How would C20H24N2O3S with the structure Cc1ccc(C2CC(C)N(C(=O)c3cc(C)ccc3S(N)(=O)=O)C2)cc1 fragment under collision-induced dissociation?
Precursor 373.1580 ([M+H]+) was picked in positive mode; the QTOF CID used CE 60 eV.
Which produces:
151.9931	999	C7H4O2S+
89.0392	703	C7H5+
105.0702	674	C8H9+
134.9904	618	C7H3OS+
117.0338	523	C8H5O+
180.9959	523	C8H5O3S+
153.0004	512	C7H5O2S+
91.0545	392	C7H7+
CCS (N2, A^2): 196.9
